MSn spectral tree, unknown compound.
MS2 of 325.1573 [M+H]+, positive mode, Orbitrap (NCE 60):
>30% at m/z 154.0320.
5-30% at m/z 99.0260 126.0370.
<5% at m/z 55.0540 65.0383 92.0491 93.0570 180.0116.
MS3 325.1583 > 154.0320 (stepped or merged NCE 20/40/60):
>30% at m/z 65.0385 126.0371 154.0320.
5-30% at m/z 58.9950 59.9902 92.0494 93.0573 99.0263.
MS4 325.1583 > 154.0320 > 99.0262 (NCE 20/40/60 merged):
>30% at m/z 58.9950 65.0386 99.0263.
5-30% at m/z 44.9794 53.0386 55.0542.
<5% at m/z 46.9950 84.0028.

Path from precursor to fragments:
C16H25N2O3S+ -(C9H17NO2)-> C7H8NOS+ -(C2HNO)-> C5H7S+
FORMULA	C16H24N2O3S
SMILES	CCOC(=O)c1c(NC(=O)NC2CCCCC2)sc(C)c1C
